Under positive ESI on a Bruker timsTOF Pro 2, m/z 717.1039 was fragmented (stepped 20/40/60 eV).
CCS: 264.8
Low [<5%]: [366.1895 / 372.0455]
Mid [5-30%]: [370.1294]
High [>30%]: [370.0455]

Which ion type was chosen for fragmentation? [2M+Na]+. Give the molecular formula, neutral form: C17H14ClNO5. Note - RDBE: 11.
